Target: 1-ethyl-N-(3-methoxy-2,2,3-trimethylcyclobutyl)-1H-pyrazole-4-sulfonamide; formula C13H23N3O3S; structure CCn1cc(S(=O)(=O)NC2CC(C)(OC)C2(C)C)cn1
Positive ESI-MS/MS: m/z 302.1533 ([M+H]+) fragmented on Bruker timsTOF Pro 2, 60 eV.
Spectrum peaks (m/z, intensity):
small, below 5%: 65.039 [C5H5+], 67.029 [C3H3N2+] | medium, 5-30%: 67.054 [C5H7+], 77.039, 79.980 [H2NO2S+], 81.044 [C4H5N2+], 83.024, 91.054 [C7H7+], 93.070 [C7H9+], 95.060 [C5H7N2+], 95.086 [C7H11+], 96.068 [C5H8N2+] | large, above 30% of base peak: 69.045 [C3H5N2+], 97.076 [C5H9N2+], 130.991 [C3H3N2O2S+], 148.018
Ion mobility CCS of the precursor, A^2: 178.8
